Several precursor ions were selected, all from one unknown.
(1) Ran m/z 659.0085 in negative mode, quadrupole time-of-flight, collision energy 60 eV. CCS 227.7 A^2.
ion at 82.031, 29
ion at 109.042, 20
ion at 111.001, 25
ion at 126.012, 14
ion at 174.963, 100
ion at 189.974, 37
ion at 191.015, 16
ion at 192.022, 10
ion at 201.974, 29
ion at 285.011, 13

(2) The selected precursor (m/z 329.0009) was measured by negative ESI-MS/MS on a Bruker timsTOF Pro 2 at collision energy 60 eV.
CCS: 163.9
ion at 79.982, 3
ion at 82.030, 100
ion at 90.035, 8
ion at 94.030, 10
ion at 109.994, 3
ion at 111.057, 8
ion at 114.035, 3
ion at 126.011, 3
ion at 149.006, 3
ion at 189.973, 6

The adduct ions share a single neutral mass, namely 330.0079 from 659.0085 as [2M-H]-, 330.0082 from 329.0009 as [M-H]-.
Question: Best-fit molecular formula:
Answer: C12H11ClN2O5S
Question: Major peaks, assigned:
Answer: from the [2M-H]- precursor, 189.974 C6H5ClNO2S-; 174.963 C6H4ClO2S-; 111.001 C6H4Cl-; 109.042 C5H5N2O-; 82.031 C4H4NO-
Question: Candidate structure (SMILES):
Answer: Cc1cc(CNS(=O)(=O)c2cc(Cl)cc(C(=O)O)c2)no1
